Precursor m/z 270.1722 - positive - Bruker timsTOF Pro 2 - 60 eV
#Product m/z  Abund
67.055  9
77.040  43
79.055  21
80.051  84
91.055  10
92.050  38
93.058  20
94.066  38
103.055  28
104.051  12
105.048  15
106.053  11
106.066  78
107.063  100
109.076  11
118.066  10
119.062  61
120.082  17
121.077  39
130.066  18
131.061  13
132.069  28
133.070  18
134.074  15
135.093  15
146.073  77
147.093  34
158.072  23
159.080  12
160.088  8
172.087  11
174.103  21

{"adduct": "[M+H]+", "neutral_mass": "269.1640", "formula": "C15H19N5", "fragments": "146.073 C8H8N3+, 121.077 C7H9N2+, 119.062 C7H7N2+, 107.063 C6H7N2+, 106.066 C7H8N+, 94.066 C6H8N+, 92.050 C6H6N+, 80.051 C5H6N+", "smiles": "Cc1cc(C)n(C2CN(c3ncnc4c3CCC4)C2)n1", "name": "1-(1-{5H,6H,7H-cyclopenta[d]pyrimidin-4-yl}azetidin-3-yl)-3,5-dimethyl-1H-pyrazole"}
